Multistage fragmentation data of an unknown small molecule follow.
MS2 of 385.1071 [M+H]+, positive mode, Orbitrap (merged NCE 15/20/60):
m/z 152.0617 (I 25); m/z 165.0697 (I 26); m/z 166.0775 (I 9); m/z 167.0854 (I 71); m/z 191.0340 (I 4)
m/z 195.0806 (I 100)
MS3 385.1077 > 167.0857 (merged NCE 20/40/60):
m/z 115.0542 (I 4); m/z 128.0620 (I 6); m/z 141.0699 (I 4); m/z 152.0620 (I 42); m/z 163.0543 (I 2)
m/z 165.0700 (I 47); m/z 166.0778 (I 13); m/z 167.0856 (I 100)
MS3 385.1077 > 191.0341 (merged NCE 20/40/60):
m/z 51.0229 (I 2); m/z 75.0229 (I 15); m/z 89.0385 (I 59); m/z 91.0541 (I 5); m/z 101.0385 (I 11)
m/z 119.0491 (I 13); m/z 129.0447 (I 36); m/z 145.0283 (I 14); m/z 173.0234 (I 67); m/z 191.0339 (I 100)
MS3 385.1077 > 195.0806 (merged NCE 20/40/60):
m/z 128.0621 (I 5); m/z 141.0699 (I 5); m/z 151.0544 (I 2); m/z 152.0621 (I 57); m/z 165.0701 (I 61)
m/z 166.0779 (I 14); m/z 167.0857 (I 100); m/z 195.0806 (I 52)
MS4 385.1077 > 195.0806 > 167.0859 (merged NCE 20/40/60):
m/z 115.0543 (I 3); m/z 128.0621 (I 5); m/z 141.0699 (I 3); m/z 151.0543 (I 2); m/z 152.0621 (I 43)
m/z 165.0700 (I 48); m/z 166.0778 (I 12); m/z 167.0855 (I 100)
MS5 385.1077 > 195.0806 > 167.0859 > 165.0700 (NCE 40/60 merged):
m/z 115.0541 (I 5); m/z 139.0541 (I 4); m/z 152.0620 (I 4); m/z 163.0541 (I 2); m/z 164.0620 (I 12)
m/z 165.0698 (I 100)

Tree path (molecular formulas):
C24H17O5+ -(C11H6O5)-> C13H11+
C24H17O5+ -(C14H10O)-> C10H7O4+
C24H17O5+ -(C10H6O4)-> C14H11O+ -(CO)-> C13H11+ -(H2)-> C13H9+
{"formula": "C24H16O5", "name": "2-oxo-1,2-diphenylethyl 2-oxo-2H-chromene-3-carboxylate", "smiles": "c1ccc2oc(=O)c(C(=O)OC(C(=O)c3ccccc3)c3ccccc3)cc2c1"}
